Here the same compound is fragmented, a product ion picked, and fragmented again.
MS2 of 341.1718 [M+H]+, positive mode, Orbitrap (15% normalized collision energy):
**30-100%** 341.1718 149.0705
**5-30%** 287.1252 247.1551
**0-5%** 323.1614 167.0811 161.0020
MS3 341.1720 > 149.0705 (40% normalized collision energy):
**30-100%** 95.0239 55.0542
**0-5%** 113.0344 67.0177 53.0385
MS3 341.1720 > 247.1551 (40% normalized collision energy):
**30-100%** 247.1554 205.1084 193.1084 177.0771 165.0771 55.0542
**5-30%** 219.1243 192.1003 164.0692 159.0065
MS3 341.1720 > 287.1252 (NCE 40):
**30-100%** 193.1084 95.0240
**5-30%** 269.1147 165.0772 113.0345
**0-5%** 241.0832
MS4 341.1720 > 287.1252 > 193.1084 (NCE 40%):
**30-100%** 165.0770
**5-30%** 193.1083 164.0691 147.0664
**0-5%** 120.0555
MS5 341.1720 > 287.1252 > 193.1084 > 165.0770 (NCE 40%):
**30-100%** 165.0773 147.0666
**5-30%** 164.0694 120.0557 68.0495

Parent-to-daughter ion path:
C17H21N6O2+ -(C9H12N4O)-> C8H9N2O+
C17H21N6O2+ -(C4H6)-> C13H15N6O2+ -(C4H2N2O)-> C9H13N4O+ -(C2H4)-> C7H9N4O+
1. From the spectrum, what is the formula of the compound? C17H20N6O2
2. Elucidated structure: CCn1c(C)cc2[nH]nc(NC(=O)c3ccnn3C3CCC3)c2c1=O
